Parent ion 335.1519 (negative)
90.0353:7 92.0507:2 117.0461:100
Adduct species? [M-H]-. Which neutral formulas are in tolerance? C19H20N4O2 (+1.6 ppm), C18H25ClN2O2 (-3.8 ppm), C13H25ClN4O4 (+8.2 ppm), C15H16N10 (+9.6 ppm); 44 CHNOPSFCl formulas within 10 ppm. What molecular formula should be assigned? C19H20N4O2. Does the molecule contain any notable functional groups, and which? amide; benzene ring; pyrazole. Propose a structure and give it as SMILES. CCN(CC)C(=O)c1cccc(NC(=O)c2n[nH]c3ccccc23)c1. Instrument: Bruker timsTOF Pro 2. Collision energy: 60 eV. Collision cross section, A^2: 188.4.
